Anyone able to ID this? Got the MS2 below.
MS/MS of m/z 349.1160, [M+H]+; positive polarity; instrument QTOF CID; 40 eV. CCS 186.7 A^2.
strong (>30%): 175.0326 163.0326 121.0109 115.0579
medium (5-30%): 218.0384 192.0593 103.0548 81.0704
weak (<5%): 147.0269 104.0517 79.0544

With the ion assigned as [M+H]+, the free molecule has mass 349.1160 - 1.0073 = 348.1087.
Entry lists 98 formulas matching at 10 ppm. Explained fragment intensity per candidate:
C11H15F3N8S -1.5 ppm, 100%
C17H26Cl2OS +1.7 ppm, 96%
C16H26ClO2PS +2.2 ppm, 97%
C16H20N4OS2 +2.5 ppm, 100%
C21H17FN2S -2.7 ppm, 97%
On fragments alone C16H20N4OS2 and C11H15F3N8S are a draw. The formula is C16H20N4OS2 (+2.5 ppm, RDBE 9).
Can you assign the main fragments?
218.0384 C10H8N3OS+, loss of C6H13NS
192.0593 C9H10N3S+, loss of C7H11NOS
175.0326 C9H7N2S+, loss of C7H14N2OS
163.0326 C8H7N2S+, loss of C8H14N2OS
115.0579 C6H11S+, loss of C10H10N4OS
81.0704 C6H9+, loss of C10H12N4OS2
Compound: CC1(CNC(=O)NCc2nnc(-c3ccccc3)s2)CCCS1; Formula: C16H20N4OS2
